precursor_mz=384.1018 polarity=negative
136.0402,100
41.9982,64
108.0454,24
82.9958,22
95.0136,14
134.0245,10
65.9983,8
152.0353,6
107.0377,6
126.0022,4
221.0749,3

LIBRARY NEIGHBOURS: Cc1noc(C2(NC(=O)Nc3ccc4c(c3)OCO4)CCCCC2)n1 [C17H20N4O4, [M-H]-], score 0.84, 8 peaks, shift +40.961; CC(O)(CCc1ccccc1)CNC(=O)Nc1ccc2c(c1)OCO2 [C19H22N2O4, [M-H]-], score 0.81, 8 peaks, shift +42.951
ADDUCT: [M-H]-
CANDIDATE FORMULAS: C19H19N3O4S (-1.4 ppm), C13H22Cl2FN5O3 (+1.8 ppm), C19H22ClF2NOS (+3.1 ppm); 71 CHNOPSFCl formulas within 5 ppm
FORMULA: C19H19N3O4S
PRECURSOR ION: C19H18N3O4S-
SMILES: O=C(NC1CC2CC1N(C(=O)Nc1ccc3c(c1)OCO3)C2)c1cccs1
INSTRUMENT: Orbitrap ID-X
COLLISION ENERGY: 45% (normalized)
